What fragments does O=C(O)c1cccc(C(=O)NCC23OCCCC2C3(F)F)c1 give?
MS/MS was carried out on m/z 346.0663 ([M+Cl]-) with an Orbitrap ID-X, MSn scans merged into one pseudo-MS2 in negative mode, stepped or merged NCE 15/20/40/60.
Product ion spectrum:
310.0890 | 1.000 C15H14F2NO4-; 120.0454 | 0.455 C7H6NO-; 41.9983 | 0.273 CNO-; 260.0925 | 0.099 C14H14NO4-; 169.0656 | 0.066; 198.0558 | 0.065 C12H8NO2-; 196.0765 | 0.062 C13H10NO-; 346.0657 | 0.033; 216.1028 | 0.027 C13H14NO2-; 170.0609 | 0.021 C11H8NO-
93.0343 | 0.020 C6H5O-
